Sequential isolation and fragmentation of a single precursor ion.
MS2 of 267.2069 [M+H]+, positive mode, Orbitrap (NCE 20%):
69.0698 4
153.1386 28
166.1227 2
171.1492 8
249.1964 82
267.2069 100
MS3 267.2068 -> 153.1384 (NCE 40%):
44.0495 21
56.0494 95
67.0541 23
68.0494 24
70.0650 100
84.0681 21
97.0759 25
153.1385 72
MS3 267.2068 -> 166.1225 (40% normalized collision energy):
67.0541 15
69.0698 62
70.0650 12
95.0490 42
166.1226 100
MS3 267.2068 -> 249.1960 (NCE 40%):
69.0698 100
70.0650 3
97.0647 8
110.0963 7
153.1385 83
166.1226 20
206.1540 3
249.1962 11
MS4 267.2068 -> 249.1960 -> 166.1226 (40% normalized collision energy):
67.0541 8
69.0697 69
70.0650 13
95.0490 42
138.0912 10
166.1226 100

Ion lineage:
C15H27N2O2+ -(C6H10O2)-> C9H17N2+
C15H27N2O2+ -(C5H11NO)-> C10H16NO+
C15H27N2O2+ -(H2O)-> C15H25N2O+ -(C5H9N)-> C10H16NO+
Q: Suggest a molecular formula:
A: C15H26N2O2
Q: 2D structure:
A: O=C(C1CCCC1)N1CCN(CC(O)C2CC2)CC1
